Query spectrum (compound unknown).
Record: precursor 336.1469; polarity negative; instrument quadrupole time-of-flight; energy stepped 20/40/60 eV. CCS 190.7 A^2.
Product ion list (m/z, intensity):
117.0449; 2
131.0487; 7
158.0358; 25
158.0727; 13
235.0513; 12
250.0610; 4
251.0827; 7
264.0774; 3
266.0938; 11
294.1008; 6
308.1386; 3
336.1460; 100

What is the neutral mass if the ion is [M-H]-? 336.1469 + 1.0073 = 337.1542 Da.
Taking C18H19N5O2 from the 38 candidates at 10 ppm (+0.9 ppm error, RDBE 12).
Peak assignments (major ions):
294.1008 C15H12N5O2-, loss of propene (C3H6)
158.0727 C9H8N3-, loss of C9H10N2O2
Likely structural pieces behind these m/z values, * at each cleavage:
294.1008 *n1nnnc1-c1ccccc1NC(=O)c1ccc(OC)cc1
Answer: C18H19N5O2, COc1ccc(C(=O)Nc2ccccc2-c2nnnn2C(C)C)cc1
